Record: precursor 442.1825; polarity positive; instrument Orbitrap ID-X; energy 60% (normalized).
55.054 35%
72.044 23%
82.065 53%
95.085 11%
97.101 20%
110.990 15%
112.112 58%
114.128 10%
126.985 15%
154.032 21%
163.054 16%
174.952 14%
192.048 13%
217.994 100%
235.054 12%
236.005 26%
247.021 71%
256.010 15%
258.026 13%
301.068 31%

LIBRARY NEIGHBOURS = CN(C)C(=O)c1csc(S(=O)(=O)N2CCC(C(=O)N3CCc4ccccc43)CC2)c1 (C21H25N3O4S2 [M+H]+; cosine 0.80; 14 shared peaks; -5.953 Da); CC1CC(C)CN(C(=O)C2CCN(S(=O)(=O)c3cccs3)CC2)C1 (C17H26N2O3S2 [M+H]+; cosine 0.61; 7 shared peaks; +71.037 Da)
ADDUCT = [M+H]+
NEUTRAL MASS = 441.1756
FORMULA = C20H31N3O4S2
GROUPS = amide; sulfonamide; piperidine; thiophene
SMILES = CC1CCC(NC(=O)C2CCN(S(=O)(=O)c3cc(C(=O)N(C)C)cs3)CC2)CC1
NAME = 1-{[4-(DIMETHYLCARBAMOYL)THIOPHEN-2-YL]SULFONYL}-N-(4-METHYLCYCLOHEXYL)PIPERIDINE-4-CARBOXAMIDE
